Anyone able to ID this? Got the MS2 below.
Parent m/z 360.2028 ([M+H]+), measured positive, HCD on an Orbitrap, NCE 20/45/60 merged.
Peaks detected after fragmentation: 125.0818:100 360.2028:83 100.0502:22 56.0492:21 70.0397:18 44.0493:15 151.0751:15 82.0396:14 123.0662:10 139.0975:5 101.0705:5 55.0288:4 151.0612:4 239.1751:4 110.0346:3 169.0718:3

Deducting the [M+H]+ adduct from the precursor gives 360.2028 - 1.0073 = 359.1955 Da.
At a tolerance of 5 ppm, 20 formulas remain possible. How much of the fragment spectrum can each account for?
C18H25N5O3 -0.6 ppm, 100%
C12H26N9O2P +2.3 ppm, 100%
C15H26FN5O4 -3.8 ppm, 100%
Parsimony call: C18H25N5O3 (-0.6 ppm, RDBE 9) beats C12H26N9O2P, which covers the fragments equally but needs more heteroatom kinds.
Proposed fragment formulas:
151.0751 C9H11O2+, loss of C9H15N5O
125.0818 C5H9N4+, loss of C13H17NO3
123.0662 C5H7N4+, loss of C13H19NO3
101.0705 C4H9N2O+, loss of C14H17N3O2
82.0396 C3H4N3+, loss of C15H22N2O3
70.0397 C2H4N3+, loss of C16H22N2O3
56.0492 C3H6N+, loss of C15H20N4O3
55.0288 C2H3N2+, loss of C16H23N3O3
44.0493 C2H6N+, loss of C16H20N4O3
Proposed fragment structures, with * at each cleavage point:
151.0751 *Cc1ccc(OC)c(OC)c1
125.0818 *N1CCn2cnnc2C1
123.0662 *N1CCn2cnnc2C1
70.0397 *c1nncn1*
In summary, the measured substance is COc1ccc(CC(C)CNC(=O)N2CCn3cnnc3C2)cc1OC, of composition C18H25N5O3.
